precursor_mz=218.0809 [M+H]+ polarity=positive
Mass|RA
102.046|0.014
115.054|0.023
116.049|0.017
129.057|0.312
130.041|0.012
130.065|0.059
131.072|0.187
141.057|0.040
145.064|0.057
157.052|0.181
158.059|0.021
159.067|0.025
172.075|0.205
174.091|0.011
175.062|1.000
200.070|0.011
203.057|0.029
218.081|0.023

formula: C12H11NO3
precursor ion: C12H12NO3+
smiles: COc1ccc2cc(C(=O)O)c(C)nc2c1
instrument: Orbitrap ID-X
collision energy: NCE 60
